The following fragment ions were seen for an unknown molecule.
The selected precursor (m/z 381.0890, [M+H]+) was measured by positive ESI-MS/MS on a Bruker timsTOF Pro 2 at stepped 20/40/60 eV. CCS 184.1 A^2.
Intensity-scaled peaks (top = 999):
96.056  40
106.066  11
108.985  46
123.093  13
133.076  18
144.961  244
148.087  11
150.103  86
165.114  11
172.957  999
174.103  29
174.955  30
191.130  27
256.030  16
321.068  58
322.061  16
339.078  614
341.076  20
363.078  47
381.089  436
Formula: C17H18Cl2N4O2
Name: N-{3-[1-(2,5-dichlorobenzoyl)piperidin-3-yl]-1H-pyrazol-4-yl}acetamide
Smiles: c1(Cl)ccc(Cl)cc1C(=O)N1CCCC(c2n[nH]cc2NC(C)=O)C1
